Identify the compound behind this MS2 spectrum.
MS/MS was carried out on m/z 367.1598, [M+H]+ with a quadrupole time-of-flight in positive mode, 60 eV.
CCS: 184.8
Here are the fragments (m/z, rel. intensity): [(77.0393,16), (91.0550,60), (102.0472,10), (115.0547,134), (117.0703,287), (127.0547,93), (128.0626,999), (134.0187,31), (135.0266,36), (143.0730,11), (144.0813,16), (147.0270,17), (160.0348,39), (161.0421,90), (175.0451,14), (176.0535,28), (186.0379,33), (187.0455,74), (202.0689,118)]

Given [M+H]+, one obtains M = 367.1598 - 1.0073 = 366.1525 Da.
Accurate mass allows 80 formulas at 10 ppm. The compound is C20H22N4OS (+3.0 ppm, 12 rings plus double bonds).
Fragment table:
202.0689 C12H12NS+, loss of C8H11N3O
187.0455 C11H9NS+, loss of C9H14N3O
186.0379 C11H8NS+, loss of C9H15N3O
91.0550 C7H7+, loss of C13H16N4OS; benzyl/tropylium
Taken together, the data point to C#CCCC1(CCC(=O)NC(C)c2ccc(-c3csc(C)n3)cc2)N=N1 (C20H22N4OS).
A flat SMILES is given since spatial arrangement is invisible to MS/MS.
